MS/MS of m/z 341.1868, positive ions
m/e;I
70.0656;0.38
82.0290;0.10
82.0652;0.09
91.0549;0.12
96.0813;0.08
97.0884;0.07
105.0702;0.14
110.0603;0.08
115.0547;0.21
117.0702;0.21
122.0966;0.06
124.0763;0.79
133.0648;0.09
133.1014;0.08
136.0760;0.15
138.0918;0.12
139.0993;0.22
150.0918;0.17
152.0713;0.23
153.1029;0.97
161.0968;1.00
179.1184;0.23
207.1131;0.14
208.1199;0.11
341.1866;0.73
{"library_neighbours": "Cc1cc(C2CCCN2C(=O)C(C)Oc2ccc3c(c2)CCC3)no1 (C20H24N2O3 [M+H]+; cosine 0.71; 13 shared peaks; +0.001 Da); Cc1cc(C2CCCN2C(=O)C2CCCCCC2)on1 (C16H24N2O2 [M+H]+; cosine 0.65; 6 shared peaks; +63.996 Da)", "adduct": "[M+H]+", "neutral_mass": "340.1787", "candidate_formulas": "C17H25FN2O4 (-0.9 ppm), C20H24N2O3 (+2.4 ppm), C10H25FN8O2S (-2.9 ppm), C20H24F4 (-5.6 ppm), C13H21FN8O2 (+7.0 ppm); 41 CHNOPSFCl formulas within 10 ppm", "formula": "C20H24N2O3", "fragments": "179.1184 C10H15N2O+; 161.0968 C11H13O+; 153.1029 C8H13N2O+; 139.0993 C8H13NO+; 124.0763 C7H10NO+; 117.0702 C9H9+; 115.0547 C9H7+; 70.0656 C4H8N+", "smiles": "Cc1cc(C2CCCN2C(=O)C(C)Oc2ccc3c(c2)CCC3)on1", "instrument": "Bruker timsTOF Pro 2", "collision_energy": "stepped 20/40/60 eV", "ccs": "189.5"}
